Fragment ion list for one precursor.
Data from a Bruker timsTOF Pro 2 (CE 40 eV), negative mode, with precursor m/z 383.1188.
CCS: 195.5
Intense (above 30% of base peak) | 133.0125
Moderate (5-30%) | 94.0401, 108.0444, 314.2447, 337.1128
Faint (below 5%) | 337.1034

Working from [M+HCOO]-: M = 383.1188 - 44.9982 = 338.1206 Da.
Only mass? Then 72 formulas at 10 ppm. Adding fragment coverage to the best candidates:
C12H17F3N4O4 +1.2 ppm, 95%
C18H18N4OS +1.4 ppm, 95%
C10H14N10O4 +1.9 ppm, 95%
C13H13F3N8 -2.8 ppm, 95%
Tie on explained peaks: C18H18N4OS vs C10H14N10O4. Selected C18H18N4OS at +1.4 ppm, RDBE 12.
Consistent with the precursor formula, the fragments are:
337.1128 C18H17N4OS-, loss of formic acid from the adduct (CH2O2)
133.0125 C8H5S-, loss of C11H14N4O3
108.0444 C6H6NO-, loss of C13H13N3O2S
94.0401 C4H4N3-, loss of C15H15NO3S
Q: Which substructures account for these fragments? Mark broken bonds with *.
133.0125 *c1cc2ccccc2s1
108.0444 *C(=O)N1CCC(*)CC1
94.0401 *Nc1cccnn1
We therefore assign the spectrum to c1(C(=O)N2CCC(Nc3cccnn3)CC2)cc2ccccc2s1, a compound of formula C18H18N4OS.
